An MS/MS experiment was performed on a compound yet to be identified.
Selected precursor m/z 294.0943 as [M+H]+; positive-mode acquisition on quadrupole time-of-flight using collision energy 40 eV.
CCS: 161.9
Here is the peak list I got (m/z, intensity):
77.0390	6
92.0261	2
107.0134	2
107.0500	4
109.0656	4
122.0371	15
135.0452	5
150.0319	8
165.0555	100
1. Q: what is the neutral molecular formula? C15H13F2NO3
2. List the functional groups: amide; methoxy; benzene ring; aryl fluoride
3. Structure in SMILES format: N(C(=O)c1cc(OC)ccc1OC)c1cc(F)ccc1F
